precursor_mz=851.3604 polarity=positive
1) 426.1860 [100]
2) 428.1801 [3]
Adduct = [2M+H]+
Formula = C23H27N3O3S
Precursor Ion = C46H55N6O6S2+
Instrument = Bruker timsTOF Pro 2
Collision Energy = 40 eV
Ccs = 287.8
